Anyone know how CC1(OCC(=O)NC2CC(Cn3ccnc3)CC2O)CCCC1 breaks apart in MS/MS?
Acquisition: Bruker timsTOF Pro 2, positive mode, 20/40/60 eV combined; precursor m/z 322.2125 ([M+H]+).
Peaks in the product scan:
strong (>30%): 240.136 322.213
medium (5-30%): 83.086 96.081 172.098
weak (<5%): 69.045 79.055 97.065 114.092 154.087
CCS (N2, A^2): 187.2
